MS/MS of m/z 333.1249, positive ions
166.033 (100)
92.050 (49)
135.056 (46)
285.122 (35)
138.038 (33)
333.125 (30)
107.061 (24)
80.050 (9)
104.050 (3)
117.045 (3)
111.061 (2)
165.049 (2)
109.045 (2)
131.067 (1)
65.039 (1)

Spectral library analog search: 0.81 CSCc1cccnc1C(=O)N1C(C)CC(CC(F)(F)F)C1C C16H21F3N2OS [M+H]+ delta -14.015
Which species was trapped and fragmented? [M+H]+
Possible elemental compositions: C19H21ClO3 (-0.9 ppm), C10H25N2O6PS (+1.6 ppm), C15H19F3N2OS (+1.8 ppm), C11H26FN2O2PS2 (+5.7 ppm), C12H26ClO6P (+6.2 ppm); 75 CHNOPSFCl formulas within 10 ppm
Formula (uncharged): C15H19F3N2OS
MS2 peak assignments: 285.122 C14H16F3N2O+, 166.033 C8H8NOS+, 138.038 C7H8NS+, 135.056 C7H7N2O+, 107.061 C6H7N2+
What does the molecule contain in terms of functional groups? amide, thioether, pyridine, trifluoromethyl
Suggested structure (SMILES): CSCc1cccnc1C(=O)NC1CCC(C(F)(F)F)CC1
Instrument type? Bruker timsTOF Pro 2
Collision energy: 20/40/60 eV combined
Collision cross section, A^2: 171.9
